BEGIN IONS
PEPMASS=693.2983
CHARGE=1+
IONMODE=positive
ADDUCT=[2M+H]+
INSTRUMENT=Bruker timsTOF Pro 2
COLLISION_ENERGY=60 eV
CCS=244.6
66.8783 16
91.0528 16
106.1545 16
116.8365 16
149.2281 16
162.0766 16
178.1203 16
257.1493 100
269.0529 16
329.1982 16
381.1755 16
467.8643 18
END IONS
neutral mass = 346.1463
precursor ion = C34H45N8O4S2+
fragments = 91.0528 C7H7+
formula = C17H22N4O2S
rdbe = 9
groups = aniline nitrogen; sulfonamide; benzene ring; pyrrolidine; imidazole
smiles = N(Cc1nccn1C1CC1)c1cccc(S(=O)(=O)N2CCCC2)c1
